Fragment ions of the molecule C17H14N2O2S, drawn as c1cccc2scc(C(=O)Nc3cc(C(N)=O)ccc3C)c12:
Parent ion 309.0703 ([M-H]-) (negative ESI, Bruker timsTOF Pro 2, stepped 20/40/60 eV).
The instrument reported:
133.0115 / 0.83 C8H5S-
175.0513 / 0.40 C9H7N2O2-
309.0714 / 1.00 C17H13N2O2S-
CCS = 174.5
